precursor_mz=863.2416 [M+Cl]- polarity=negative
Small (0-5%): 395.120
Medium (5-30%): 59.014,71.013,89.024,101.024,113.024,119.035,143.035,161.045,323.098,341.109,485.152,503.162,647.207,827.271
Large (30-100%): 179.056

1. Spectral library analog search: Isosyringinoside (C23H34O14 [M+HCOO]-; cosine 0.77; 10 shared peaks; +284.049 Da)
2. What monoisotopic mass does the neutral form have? 828.2747
3. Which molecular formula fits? C30H52O26
4. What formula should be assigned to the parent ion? C30H52ClO26-
5. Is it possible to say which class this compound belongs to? Organooxygen compounds / Carbohydrates and carbohydrate conjugates
6. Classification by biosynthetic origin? Carbohydrates / Saccharides
7. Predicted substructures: alcohol; glycoside
8. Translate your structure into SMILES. O(CC1(OCC2(OCC3(OC4OC(CO)C(O)C(O)C4O)OC(CO)C(O)C3O)OC(CO)C(O)C2O)OC(CO)C(O)C1O)C1(CO)OC(CO)C(O)C1O
9. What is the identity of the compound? 1F-Fructofuranosylnystose
10. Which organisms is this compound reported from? Saussurea costus, Allium cepa
11. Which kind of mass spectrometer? Orbitrap ID-X
12. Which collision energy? NCE 30%
